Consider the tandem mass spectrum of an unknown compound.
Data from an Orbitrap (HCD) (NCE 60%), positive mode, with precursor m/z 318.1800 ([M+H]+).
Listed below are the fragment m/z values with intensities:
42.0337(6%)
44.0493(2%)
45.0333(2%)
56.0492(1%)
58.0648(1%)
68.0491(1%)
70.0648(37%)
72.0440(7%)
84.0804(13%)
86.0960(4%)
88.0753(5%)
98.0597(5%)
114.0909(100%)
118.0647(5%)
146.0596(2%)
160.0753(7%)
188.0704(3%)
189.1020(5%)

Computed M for [M+H]+: 318.1800 - 1.0073 = 317.1727
formula_candidates=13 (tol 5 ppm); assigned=C17H23N3O3; error=-3.8 ppm; rdbe=8
Fragment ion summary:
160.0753 C10H10NO+, loss of C7H14N2O2
118.0647 C8H8N+, loss of C9H16N2O3
114.0909 C6H12NO+, loss of C11H12N2O2
84.0804 C5H10N+, loss of C12H14N2O3
72.0440 C3H6NO+, loss of C14H18N2O2
70.0648 C4H8N+, loss of C13H16N2O3; pyrrolinium (proline/pyrrolidine immonium)
42.0337 C2H4N+, loss of C15H20N2O3
Fragment-to-structure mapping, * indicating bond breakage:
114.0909 *CCN1CCOCC1
The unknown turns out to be 1-(4-methylphenyl)-3-{[2-(4-morpholinyl)ethyl]amino}-2,5-pyrrolidinedione; its formula is C17H23N3O3 and its SMILES is Cc1ccc(N2C(=O)CC(NCCN3CCOCC3)C2=O)cc1.
Note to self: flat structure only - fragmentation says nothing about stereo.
